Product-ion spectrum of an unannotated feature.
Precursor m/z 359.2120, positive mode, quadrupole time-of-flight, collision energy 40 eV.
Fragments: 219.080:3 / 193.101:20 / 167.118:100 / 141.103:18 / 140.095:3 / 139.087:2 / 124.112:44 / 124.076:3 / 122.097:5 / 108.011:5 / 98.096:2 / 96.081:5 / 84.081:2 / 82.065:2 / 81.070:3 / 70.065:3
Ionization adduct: [M+H]+
Formula: C16H30N4O3S
Structural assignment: CS(=O)(=O)NCC1CCCN(C(=O)NC2CCN(C3CC3)CC2)C1
